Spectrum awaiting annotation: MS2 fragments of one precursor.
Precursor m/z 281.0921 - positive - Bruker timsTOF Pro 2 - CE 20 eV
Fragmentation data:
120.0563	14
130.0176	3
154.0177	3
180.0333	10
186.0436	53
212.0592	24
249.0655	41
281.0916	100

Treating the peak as [M+H]+ leaves a neutral of 281.0921 - 1.0073 = 280.0848 Da.
Of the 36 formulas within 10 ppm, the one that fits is C11H13ClN6O (+3.2 ppm, RDBE 8).
Proposed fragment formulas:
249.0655 C10H10ClN6+, loss of methanol (CH4O)
212.0592 C9H11ClN3O+, loss of C2H3N3
186.0436 C7H9ClN3O+, loss of C4H5N3
180.0333 C8H7ClN3+, loss of C3H7N3O
120.0563 C6H6N3+, loss of C5H8ClN3O
Bond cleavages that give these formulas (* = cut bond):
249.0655 *C1CC(c2ncn[nH]2)N(c2ncc(Cl)cn2)C1
212.0592 *C1CC(OC)CN1c1ncc(Cl)cn1
186.0436 *C(CN(*)c1ncc(Cl)cn1)OC
180.0333 *C1CC(*)N(c2ncc(Cl)cn2)C1
Assigned: 5-chloro-2-[(2S,4R)-4-methoxy-2-(1H-1,2,4-triazol-5-yl)pyrrolidin-1-yl]pyrimidine / C11H13ClN6O / COC1CC(c2ncn[nH]2)N(c2ncc(Cl)cn2)C1
